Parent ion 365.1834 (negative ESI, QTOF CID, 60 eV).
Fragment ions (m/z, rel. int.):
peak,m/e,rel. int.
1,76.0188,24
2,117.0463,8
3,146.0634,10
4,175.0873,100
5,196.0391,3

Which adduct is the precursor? [M+HCOO]-. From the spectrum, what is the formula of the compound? C16H24N4O3. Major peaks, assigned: 175.0873 C10H11N2O-; 117.0463 C7H5N2-; 76.0188 C5H2N-. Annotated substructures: amide; alcohol; pyridine; piperidine. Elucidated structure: CCNC(=O)c1ccc(N2CCCC(O)(CC(=O)NC)C2)nc1. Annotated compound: N-ethyl-6-{3-hydroxy-3-[(methylcarbamoyl)methyl]piperidin-1-yl}pyridine-3-carboxamide.
